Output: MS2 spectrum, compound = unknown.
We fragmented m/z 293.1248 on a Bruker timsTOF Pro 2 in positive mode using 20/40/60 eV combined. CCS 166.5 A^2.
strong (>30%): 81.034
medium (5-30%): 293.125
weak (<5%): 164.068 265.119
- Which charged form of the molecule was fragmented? [M+H]+
- MolecularFormula: C13H16N4O4
- Candidate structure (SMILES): CN(Cc1ccoc1)C(=O)c1cn(C2COCC2O)nn1
